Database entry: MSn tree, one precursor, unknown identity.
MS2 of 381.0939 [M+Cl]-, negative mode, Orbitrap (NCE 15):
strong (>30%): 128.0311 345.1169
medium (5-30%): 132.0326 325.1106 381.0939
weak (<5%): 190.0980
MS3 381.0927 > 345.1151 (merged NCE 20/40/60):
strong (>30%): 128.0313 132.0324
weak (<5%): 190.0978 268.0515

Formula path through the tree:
C17H16ClF2N4O2- -(ClH)-> C17H15F2N4O2-
FORMULA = C17H16F2N4O2
SMILES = CN(C)Cc1noc2ccc(NC(=O)Nc3c(F)cccc3F)cc12
